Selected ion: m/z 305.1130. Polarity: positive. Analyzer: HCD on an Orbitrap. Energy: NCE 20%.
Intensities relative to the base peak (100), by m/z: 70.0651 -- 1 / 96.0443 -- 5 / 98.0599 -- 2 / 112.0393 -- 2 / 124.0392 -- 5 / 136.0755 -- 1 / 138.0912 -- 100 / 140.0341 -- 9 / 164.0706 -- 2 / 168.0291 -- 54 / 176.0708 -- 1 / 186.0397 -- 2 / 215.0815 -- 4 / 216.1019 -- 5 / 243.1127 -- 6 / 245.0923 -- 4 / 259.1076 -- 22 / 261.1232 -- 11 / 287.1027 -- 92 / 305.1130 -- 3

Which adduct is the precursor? [M+H]+. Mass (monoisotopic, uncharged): 304.1059. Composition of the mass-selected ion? C15H17N2O5+. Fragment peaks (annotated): 287.1027 C15H15N2O4+, 261.1232 C14H17N2O3+, 259.1076 C14H15N2O3+, 168.0291 C7H6NO4+, 138.0912 C8H12NO+. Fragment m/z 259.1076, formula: C14H15N2O3+. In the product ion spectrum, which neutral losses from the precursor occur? H2O (water) to 287.1027, CO2 (carbon dioxide) to 261.1232, CH2O2 (formic acid (or H2O + CO)) to 259.1076. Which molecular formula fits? C15H16N2O5. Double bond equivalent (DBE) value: 9. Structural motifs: carboxylic acid, amide, benzene ring. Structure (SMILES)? CCOc1ccc(NC(=O)CCc2ocnc2C(=O)O)cc1.
